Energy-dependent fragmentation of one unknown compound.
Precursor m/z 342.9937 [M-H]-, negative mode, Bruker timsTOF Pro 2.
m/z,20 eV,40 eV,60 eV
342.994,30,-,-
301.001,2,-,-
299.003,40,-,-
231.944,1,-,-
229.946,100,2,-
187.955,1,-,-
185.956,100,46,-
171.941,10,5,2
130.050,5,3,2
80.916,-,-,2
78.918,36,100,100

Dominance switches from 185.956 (C6H5BrNO-) to 78.918 (Br-) across the collision energy range.
1. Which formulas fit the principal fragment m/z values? 299.003 C11H12BrN2O3-, 185.956 C6H5BrNO-, 78.918 Br-
2. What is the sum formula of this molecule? C12H13BrN2O5
3. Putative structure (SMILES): O=C(O)C1COCCN1C(=O)Cn1cc(Br)ccc1=O
